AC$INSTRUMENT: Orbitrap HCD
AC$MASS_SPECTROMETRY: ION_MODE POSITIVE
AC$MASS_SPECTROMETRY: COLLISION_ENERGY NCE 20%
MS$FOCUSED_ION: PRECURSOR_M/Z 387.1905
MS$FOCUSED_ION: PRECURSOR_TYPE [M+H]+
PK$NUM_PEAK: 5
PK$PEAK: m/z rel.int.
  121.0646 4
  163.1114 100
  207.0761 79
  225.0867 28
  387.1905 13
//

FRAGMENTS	225.0867 C10H13N2O4+; 207.0761 C10H11N2O3+; 163.1114 C11H15O+; 121.0646 C8H9O+
FORMULA	C21H26N2O5
CLASS	Organoheterocyclic compounds > Benzoxazines > Benzoxazinones
GROUPS	lactam; phenol; alcohol; methoxy; secondary amine; benzene ring
SMILES	COc1ccc(CC(C)(C)NCC(O)c2cc(O)cc3c2OCC(=O)N3)cc1
NAME	Olodaterol
